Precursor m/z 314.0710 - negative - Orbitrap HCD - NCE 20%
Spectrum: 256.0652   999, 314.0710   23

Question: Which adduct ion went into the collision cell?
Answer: [M-H]-
Question: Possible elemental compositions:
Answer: C13H17NO6S (+2.0 ppm), C14H13N5O2S (-2.3 ppm), C22H9N3 (-4.4 ppm), C8H18ClN5O4S (+4.7 ppm); 26 CHNOPSFCl formulas within 5 ppm
Question: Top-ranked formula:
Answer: C13H17NO6S
Question: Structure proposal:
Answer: CC1(NS(=O)(=O)c2ccc(OCC(=O)O)cc2)CCOC1
